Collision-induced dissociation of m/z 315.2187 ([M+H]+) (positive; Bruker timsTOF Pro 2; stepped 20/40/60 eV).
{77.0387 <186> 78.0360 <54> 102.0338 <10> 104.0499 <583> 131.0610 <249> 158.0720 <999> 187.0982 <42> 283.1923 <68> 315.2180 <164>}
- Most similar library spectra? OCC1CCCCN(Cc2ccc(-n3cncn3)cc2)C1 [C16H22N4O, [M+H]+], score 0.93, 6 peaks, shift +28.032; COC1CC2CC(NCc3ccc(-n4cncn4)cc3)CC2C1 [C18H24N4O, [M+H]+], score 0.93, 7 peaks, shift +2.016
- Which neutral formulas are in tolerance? C15H27FN4O2 (-1.2 ppm), C18H26N4O (+2.4 ppm), C17H31ClN2O (-3.4 ppm), C8H24F2N10O (+3.7 ppm); 13 CHNOPSFCl formulas within 10 ppm
- Predicted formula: C18H26N4O
- What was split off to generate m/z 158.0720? C9H19NO
- Marker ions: 77.0387 = phenyl
- Structure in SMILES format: COC(CNCc1ccc(-n2cncn2)cc1)C1CCCCC1
